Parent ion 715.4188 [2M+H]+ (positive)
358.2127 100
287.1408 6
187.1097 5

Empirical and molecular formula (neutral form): C20H27N3O3. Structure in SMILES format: O=C(O)C1CCC(C(=O)N2CCc3c(CN4CCCC4)cccc32)CN1. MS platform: Bruker timsTOF Pro 2. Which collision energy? 40 eV. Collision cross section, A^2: 266.2.
